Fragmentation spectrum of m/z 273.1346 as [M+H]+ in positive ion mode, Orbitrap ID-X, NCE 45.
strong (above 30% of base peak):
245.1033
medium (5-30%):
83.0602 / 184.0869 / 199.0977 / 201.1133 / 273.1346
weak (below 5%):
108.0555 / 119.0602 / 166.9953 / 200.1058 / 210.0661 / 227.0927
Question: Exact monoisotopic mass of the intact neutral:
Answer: 272.1273
Question: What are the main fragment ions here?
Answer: 245.1033 C12H13N4O2+, 210.0661 C12H8N3O+, 201.1133 C11H13N4+, 199.0977 C11H11N4+, 184.0869 C11H10N3+
Question: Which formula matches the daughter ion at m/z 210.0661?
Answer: C12H8N3O+
Question: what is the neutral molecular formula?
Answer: C14H16N4O2
Question: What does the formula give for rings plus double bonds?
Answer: 9
Question: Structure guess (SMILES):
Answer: CCOC(=O)c1ccc(Nc2nc(C)cc(N)n2)cc1
